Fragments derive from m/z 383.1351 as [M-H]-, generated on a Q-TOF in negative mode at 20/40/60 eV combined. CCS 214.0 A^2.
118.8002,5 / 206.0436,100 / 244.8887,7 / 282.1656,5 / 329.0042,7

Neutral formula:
C20H21FN4OS
Product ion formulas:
206.0436 C11H9FNS-
Functional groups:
amide, benzene ring, piperidine, pyrazole, thiazole, aryl fluoride
Annotated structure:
[nH]1nccc1C1CCCN(C(=O)c2sc(Cc3ccc(F)cc3)nc2C)C1
